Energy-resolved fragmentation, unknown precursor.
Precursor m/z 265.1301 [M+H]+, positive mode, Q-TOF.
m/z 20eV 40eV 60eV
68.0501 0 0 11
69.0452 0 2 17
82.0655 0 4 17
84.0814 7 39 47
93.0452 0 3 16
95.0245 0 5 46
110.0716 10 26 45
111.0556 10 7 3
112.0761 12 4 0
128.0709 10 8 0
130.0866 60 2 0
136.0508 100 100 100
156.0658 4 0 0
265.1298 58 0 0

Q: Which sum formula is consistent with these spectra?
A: C12H16N4O3
Q: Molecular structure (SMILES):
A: Cc1nccc(NC(=O)N2CCC(C)(C(=O)O)C2)n1
Q: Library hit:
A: 3-methyl-1-[(2-methylpyrimidin-4-yl)carbamoyl]pyrrolidine-3-carboxylic acid
